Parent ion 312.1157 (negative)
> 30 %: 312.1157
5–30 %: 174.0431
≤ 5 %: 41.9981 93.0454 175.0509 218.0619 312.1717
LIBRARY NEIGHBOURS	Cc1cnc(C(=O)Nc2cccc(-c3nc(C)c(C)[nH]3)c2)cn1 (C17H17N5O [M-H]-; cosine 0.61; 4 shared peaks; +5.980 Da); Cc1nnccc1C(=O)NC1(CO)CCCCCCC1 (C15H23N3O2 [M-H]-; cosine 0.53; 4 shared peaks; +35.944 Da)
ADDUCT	[M-H]-
FORMULA	C17H16FN3O2
PRECURSOR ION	C17H15FN3O2-
SMILES	CN1C(=O)CC(C(=O)Nc2ccncc2)C1c1ccc(F)cc1
INSTRUMENT	Orbitrap ID-X
COLLISION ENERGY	NCE 20
